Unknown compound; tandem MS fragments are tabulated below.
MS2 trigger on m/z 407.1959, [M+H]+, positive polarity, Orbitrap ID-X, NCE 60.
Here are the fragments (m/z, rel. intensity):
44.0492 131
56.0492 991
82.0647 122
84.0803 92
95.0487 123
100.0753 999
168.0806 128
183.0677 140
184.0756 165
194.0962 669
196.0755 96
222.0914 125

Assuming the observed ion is [M+H]+, M is 407.1959 - 1.0073 = 406.1886 Da.
5 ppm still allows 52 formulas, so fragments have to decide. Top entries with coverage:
C18H27N6O3P +1.0 ppm, 100%
C22H28F2N2OS -1.0 ppm, 100%
C24H26N2O4 -1.6 ppm, 100%
C17H23FN8O3 +2.2 ppm, 100%
C17H26N8O2S -3.2 ppm, 100%
Fragment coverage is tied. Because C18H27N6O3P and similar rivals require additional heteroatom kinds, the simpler C24H26N2O4 is chosen (-1.6 ppm; RDBE 13).
With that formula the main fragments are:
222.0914 C15H12NO+, loss of C9H15NO3
194.0962 C14H12N+, loss of C10H15NO4
184.0756 C12H10NO+, loss of C12H17NO3
183.0677 C12H9NO+, loss of C12H18NO3
168.0806 C12H10N+, loss of C12H17NO4
100.0753 C5H10NO+, loss of C19H17NO3
95.0487 C6H7O+, loss of C18H20N2O3
56.0492 C3H6N+, loss of C21H21NO4
44.0492 C2H6N+, loss of C22H21NO4
What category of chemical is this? Carbazoles
The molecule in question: carvedilol (C24H26N2O4), SMILES COc1ccccc1OCCNCC(O)COc1cccc2[nH]c3ccccc3c12.
